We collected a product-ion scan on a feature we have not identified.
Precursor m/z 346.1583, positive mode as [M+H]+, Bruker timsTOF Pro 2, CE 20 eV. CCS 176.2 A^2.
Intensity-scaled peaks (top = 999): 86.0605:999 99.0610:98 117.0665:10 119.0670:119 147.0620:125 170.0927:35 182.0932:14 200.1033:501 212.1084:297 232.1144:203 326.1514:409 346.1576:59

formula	C15H21F2N3O4
smiles	COCc1nc(C2COCCN2C(=O)C2CCCC(F)(F)C2)no1
